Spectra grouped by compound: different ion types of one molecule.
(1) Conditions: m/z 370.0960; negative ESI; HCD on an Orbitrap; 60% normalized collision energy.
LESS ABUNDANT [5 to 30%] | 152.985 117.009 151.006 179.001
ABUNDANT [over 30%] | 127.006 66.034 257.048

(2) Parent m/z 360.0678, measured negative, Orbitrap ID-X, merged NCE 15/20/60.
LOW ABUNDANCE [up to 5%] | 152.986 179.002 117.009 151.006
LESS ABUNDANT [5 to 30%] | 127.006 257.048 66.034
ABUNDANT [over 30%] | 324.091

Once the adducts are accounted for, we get 325.0978 from 370.0960 as [M+HCOO]-; 325.0984 from 360.0678 as [M+Cl]-.
1. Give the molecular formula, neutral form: C18H16ClN3O
2. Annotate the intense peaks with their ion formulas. from the [M+HCOO]- precursor, 257.048 C14H10ClN2O-; 179.001 C8H4ClN2O-; 66.034 C4H4N-
3. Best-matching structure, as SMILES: O=C(Nc1ccc(Cl)nc1)C(Cc1ccccc1)n1cccc1
